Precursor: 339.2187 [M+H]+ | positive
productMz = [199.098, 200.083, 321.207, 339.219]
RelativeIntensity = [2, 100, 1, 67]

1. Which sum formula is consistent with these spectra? C20H26N4O
2. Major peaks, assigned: 200.083 C11H10N3O+
3. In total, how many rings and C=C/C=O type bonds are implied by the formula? 10
4. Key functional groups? amide; benzene ring
5. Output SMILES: O=C(CCc1nncn1-c1ccccc1)NC1CC1C1CCCCC1
6. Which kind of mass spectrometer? Bruker timsTOF Pro 2
7. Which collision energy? 20 eV
8. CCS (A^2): 195.9
